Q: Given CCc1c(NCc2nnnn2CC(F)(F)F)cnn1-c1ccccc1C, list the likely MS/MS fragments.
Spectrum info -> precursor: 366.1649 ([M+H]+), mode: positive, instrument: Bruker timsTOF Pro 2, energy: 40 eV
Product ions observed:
#Mass,Abund,label
80.0495,0.25,C5H6N+
107.0606,0.19,C6H7N2+
118.0652,0.21,
137.0325,0.39,
146.0968,0.37,
173.1075,0.16,C11H13N2+
184.0877,0.37,C11H10N3+
185.1010,0.22,
187.1234,0.23,C12H15N2+
197.1074,0.30,C13H13N2+
198.1046,0.23,C12H12N3+
214.1344,1.00,C13H16N3+
